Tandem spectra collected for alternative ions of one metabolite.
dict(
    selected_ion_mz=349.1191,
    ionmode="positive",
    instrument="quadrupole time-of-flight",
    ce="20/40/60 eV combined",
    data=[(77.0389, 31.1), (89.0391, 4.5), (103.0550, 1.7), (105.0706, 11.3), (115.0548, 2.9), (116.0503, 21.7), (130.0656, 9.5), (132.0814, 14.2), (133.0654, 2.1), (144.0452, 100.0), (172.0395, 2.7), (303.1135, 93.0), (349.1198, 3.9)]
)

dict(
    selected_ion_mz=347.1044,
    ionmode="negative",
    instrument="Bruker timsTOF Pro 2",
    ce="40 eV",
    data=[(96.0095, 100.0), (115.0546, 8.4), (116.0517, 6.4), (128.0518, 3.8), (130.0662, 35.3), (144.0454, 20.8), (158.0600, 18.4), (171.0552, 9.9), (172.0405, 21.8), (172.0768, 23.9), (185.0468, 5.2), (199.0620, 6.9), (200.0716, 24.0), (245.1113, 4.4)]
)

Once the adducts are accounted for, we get 348.1118 from 349.1191 as [M+H]+, 348.1117 from 347.1044 as [M-H]-.
{"formula": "C20H16N2O4", "fragments": "from the [M-H]- precursor, 172.0768 C11H10NO-, 172.0405 C10H6NO2-, 144.0454 C9H6NO-, 130.0662 C9H8N-, 96.0095 C4H2NO2-", "smiles": "O=C(O)C1Cc2ccccc2CN1C(=O)c1cc(-c2ccccc2)no1"}
